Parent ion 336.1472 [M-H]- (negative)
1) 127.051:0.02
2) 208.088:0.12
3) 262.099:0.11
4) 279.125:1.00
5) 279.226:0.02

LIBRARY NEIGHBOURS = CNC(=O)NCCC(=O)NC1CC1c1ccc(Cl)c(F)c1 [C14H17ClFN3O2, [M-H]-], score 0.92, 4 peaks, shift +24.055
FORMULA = C18H19N5O2
FRAGMENTS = 279.125 C16H15N4O-, 262.099 C16H12N3O-, 208.088 C13H10N3-
RDBE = 12
NAME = N-[4-(1H-indazol-1-yl)phenyl]-3-[(methylcarbamoyl)amino]propanamide
SMILES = CNC(=O)NCCC(=O)Nc1ccc(-n2ncc3ccccc32)cc1
INSTRUMENT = Bruker timsTOF Pro 2
COLLISION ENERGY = 20 eV
CCS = 190.5
